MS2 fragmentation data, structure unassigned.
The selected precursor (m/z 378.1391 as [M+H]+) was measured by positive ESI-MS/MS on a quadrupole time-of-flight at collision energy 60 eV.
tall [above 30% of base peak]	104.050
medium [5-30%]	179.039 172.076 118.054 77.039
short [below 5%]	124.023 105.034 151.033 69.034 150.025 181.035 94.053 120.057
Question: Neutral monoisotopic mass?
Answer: 377.1310
Question: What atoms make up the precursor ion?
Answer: C20H20N5OS+
Question: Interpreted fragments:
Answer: 179.039 C7H7N4S+; 172.076 C11H10NO+; 77.039 C6H5+
Question: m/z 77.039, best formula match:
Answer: C6H5+
Question: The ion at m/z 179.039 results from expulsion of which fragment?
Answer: C13H13NO
Question: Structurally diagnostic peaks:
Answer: 77.039 = phenyl
Question: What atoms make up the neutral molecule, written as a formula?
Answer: C20H19N5OS
Question: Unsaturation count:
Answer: 14
Question: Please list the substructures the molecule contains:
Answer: thioether, benzene ring, pyridine
Question: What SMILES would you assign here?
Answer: CCn1c(SCc2nc(-c3ccccc3)oc2C)nnc1-c1ccncc1
